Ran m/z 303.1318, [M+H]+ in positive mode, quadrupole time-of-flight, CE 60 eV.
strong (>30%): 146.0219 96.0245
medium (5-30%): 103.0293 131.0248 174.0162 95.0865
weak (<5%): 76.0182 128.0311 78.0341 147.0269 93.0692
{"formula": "C14H17F3N2O2", "smiles": "CC1(C)CC(NC(=O)c2cccnc2C(F)(F)F)CCO1"}
